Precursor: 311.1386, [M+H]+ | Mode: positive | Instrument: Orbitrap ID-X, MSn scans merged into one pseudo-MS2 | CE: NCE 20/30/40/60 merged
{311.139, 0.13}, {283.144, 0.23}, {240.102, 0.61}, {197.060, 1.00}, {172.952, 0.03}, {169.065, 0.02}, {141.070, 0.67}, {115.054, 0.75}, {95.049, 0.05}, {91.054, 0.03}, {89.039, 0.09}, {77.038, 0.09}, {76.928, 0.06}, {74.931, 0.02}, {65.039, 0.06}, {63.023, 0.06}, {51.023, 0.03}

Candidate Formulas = C6H18F4N8S (+0.6 ppm), C16H20F2N2S (-0.7 ppm), C18H18N2O3 (-1.4 ppm), C9H20FN6O3P (-1.7 ppm), C10H20ClFN6O2 (-2.3 ppm); 20 CHNOPSFCl formulas within 5 ppm
Formula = C18H18N2O3
Diagnostic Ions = 77.038 = phenyl
Smiles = CC1C(=O)NCCN1C(=O)c1ccc(Oc2ccccc2)cc1
